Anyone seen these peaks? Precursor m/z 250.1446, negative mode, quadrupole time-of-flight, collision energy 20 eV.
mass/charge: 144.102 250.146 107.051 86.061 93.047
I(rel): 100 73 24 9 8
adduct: [M-H]-
candidate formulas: C12H23F2NS (-0.2 ppm), C14H21NO3 (-1.1 ppm), C9H22ClN5O (+2.3 ppm), C7H21N7OS (-3.8 ppm); 9 CHNOPSFCl formulas within 10 ppm
formula: C14H21NO3
precursor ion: C14H20NO3-
fragments: 144.102 C7H14NO2-, 107.051 C7H7O-, 86.061 C4H8NO-
groups: phenol; alcohol; secondary amine; benzene ring
smiles: OCCC1(NCc2ccc(O)cc2)CCOCC1
